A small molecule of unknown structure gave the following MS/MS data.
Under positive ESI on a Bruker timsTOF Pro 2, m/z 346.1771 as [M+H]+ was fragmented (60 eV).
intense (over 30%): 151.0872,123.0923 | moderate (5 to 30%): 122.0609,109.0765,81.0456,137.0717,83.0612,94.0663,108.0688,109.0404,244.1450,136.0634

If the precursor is [M+H]+, then M = 346.1771 - 1.0073 = 345.1698 Da.
Neutral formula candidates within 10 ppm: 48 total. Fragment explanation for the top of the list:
C11H23N9O2S +0.8 ppm, 100%
C18H23N3O4 +2.8 ppm, 100%
C16H20FN7O -4.4 ppm, 100%
C12H24N7O3P +5.8 ppm, 100%
Fragment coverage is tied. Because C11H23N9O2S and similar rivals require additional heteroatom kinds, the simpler C18H23N3O4 is chosen (+2.8 ppm; RDBE 9).
Explaining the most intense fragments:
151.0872 C8H11N2O+, loss of C10H13NO3
137.0717 C7H9N2O+, loss of C11H15NO3
123.0923 C7H11N2+, loss of C11H13NO4
122.0609 C7H8NO+, loss of C11H16N2O3
109.0765 C6H9N2+, loss of C12H15NO4
108.0688 C6H8N2+, loss of C12H16NO4
94.0663 C6H8N+, loss of C12H16N2O4
83.0612 C4H7N2+, loss of C14H17NO4
81.0456 C4H5N2+, loss of C14H19NO4
Observed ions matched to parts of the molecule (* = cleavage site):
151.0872 *C(=O)c1cc(C(C)C)nn1C
123.0923 *c1cc(C(C)C)nn1C
122.0609 *Nc1ccc(C)c(O*)c1
83.0612 *c1cc(*)n(C)n1
Result: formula C18H23N3O4, SMILES Cc1ccc(NC(=O)c2cc(C(C)C)nn2C)cc1OC(C)C(=O)O
